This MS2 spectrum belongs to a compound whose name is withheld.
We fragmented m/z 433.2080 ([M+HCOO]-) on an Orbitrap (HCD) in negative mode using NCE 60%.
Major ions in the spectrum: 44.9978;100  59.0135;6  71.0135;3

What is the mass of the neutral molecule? 388.2097
Precursor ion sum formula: C20H33O10-
Identify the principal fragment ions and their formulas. 59.0135 C2H3O2-; 44.9978 CHO2-
The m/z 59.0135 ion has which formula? C2H3O2-
Which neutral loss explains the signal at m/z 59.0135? C18H30O8
Diagnostic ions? 59.0135 = acetate or sugar cross-ring ion
Which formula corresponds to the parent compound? C19H32O8
What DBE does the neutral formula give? 4
Assigned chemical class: Lipids and lipid-like molecules > Prenol lipids
Anyone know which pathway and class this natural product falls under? Terpenoids > Apocarotenoids
Which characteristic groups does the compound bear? ketone; alcohol; glycoside
Proposed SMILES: CC(=O)C=CC1(O)C(C)CC(OC2OC(CO)C(O)C(O)C2O)CC1(C)C
